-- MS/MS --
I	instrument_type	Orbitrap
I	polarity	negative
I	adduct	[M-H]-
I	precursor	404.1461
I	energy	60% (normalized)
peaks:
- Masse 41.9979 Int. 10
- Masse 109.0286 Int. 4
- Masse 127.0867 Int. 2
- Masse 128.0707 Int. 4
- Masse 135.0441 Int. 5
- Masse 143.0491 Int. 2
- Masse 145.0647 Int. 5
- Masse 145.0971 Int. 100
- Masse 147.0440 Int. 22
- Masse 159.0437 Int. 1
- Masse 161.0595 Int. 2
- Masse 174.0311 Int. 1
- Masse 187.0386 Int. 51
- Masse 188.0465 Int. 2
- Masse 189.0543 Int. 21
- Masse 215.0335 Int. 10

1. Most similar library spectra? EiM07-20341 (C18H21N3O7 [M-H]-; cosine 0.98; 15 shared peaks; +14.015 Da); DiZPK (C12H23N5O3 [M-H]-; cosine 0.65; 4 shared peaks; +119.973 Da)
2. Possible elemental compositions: C19H23N3O7 (-0.6 ppm), C20H21F6NO (+1.6 ppm), C10H25F2N9O2S2 (-1.7 ppm); 67 CHNOPSFCl formulas within 5 ppm
3. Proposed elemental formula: C19H23N3O7
4. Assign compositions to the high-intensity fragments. 41.9979 CNO-
5. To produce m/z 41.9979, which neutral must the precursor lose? C18H22N2O6
6. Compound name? EiM07-28582
7. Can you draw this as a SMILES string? Cc1c(CC(=O)NC(CCCCNC(N)=O)C(=O)O)c(=O)oc2cc(O)ccc12
